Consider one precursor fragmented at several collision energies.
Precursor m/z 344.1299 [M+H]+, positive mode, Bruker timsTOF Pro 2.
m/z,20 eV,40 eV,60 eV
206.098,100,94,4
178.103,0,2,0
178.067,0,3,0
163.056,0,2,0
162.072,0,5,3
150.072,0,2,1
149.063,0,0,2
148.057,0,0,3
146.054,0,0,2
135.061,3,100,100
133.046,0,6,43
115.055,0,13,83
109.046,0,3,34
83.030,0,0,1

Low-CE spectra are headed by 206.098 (C12H13FNO+); high-CE spectra are headed by 135.061 (C9H8F+).
Product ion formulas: 206.098 C12H13FNO+; 135.061 C9H8F+; 133.046 C9H6F+; 109.046 C7H6F+
Anyone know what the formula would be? C19H18FNO4
Structure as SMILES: c1cc(C2(C(=O)NCCOc3ccc4c(c3)OCO4)CC2)ccc1F
Any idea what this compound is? N-[2-(1,3-dioxaindan-5-yloxy)ethyl]-1-(4-fluorophenyl)cyclopropane-1-carboxamide
